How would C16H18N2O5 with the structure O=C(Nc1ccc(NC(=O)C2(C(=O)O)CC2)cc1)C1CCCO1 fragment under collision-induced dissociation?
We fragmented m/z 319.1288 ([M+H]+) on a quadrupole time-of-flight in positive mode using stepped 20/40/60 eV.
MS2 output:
mass/charge: 221.092,207.114,109.076,203.081,95.013,71.049,113.024,301.122,80.051,107.059,119.061,177.104
height: 100,90,34,29,18,16,16,11,8,8,6,5
assignment: C11H13N2O3+,C11H15N2O2+,C6H9N2+,-,C5H3O2+,C4H7O+,C5H5O3+,C16H17N2O4+,C5H6N+,-,C7H7N2+,C10H13N2O+
Collision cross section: 182.9
